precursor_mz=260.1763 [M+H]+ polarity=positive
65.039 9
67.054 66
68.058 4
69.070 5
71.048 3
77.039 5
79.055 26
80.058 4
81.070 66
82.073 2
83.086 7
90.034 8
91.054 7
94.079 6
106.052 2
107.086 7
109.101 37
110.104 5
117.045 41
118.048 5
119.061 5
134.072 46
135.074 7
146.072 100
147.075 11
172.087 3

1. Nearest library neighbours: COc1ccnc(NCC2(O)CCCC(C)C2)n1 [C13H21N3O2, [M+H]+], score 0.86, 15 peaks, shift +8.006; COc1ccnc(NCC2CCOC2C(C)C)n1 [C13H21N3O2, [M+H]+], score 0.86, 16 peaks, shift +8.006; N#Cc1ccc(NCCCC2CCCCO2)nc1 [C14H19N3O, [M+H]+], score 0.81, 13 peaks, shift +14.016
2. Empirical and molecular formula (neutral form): C15H21N3O
3. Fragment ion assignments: 146.072 C8H8N3+, 81.070 C6H9+, 67.054 C5H7+
4. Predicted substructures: nitrile; pyridine
5. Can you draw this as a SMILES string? Cc1nc(NCC2CCOC(C)(C)C2)ccc1C#N
6. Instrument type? Bruker timsTOF Pro 2
7. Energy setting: 40 eV
8. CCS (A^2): 165.6
